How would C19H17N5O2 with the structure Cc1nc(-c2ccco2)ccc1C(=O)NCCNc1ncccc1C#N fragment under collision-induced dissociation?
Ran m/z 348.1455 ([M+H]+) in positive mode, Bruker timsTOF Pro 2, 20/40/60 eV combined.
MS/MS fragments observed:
186.056 (1.00)
158.061 (0.30)
103.055 (0.21)
130.066 (0.20)
348.146 (0.17)
131.050 (0.06)
140.050 (0.05)
77.039 (0.04)
146.072 (0.04)
